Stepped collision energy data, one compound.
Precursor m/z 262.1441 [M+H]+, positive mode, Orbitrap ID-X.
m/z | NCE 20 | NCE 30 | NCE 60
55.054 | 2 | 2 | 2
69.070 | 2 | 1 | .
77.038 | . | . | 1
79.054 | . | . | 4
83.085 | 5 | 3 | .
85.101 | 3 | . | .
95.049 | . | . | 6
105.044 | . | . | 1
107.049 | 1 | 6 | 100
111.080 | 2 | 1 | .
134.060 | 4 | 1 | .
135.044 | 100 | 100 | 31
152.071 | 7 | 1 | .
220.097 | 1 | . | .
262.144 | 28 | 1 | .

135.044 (C8H7O2+) rules the low-energy spectrum, and 107.049 (C7H7O+) rules the high-energy one.
Fragments: 135.044 C8H7O2+, 107.049 C7H7O+
Formula: C15H19NO3
Smiles: C(=O)(O)c1ccc(CNC(=O)CCC2CCC2)cc1
